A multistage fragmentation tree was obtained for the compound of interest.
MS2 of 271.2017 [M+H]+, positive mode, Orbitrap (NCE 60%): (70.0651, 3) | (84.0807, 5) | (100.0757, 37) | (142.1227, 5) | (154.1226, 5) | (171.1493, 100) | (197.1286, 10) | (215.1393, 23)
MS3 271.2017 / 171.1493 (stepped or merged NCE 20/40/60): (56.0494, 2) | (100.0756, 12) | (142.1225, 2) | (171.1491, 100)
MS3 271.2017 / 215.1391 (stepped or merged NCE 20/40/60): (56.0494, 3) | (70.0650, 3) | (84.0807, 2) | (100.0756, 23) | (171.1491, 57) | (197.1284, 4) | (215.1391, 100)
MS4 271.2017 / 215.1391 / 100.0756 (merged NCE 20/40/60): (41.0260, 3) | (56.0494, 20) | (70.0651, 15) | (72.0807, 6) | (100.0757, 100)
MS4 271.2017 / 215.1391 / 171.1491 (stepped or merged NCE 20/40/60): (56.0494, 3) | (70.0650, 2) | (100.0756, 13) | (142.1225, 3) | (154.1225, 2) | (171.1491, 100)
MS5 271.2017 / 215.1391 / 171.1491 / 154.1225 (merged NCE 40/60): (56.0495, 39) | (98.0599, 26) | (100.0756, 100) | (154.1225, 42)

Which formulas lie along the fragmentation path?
C14H27N2O3+, minus C5H8O2 gives C9H19N2O+
C14H27N2O3+, minus C4H8 gives C10H19N2O3+, minus C5H9NO2 gives C5H10NO+
C14H27N2O3+, minus C4H8 gives C10H19N2O3+, minus CO2 gives C9H19N2O+, minus H3N gives C9H16NO+
{"formula": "C14H26N2O3", "smiles": "CC(C)(C)OC(=O)N1CC(CCN2CCOCC2)C1"}
